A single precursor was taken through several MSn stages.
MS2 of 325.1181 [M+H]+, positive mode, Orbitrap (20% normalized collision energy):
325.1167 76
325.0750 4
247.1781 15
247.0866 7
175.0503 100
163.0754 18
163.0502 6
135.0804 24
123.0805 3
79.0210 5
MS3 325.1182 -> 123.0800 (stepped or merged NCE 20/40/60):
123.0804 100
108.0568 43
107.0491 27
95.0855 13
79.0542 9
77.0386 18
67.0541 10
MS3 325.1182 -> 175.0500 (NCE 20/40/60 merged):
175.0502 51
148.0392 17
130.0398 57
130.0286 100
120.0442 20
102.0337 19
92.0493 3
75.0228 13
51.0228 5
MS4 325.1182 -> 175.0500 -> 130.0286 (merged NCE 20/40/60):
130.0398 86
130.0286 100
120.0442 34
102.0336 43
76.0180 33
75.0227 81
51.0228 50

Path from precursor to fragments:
C18H17N2O4+ -(C10H6N2O3)-> C8H11O+
C18H17N2O4+ -(C9H10O2)-> C9H7N2O2+ -(CH3NO)-> C8H4NO+
FORMULA: C18H16N2O4
SMILES: Cc1cc(C)cc(OCC(=O)NN2C(=O)c3ccccc3C2=O)c1
NAME: 2-(3,5-dimethylphenoxy)-N-(1,3-dioxo-1,3-dihydro-2H-isoindol-2-yl)acetamide
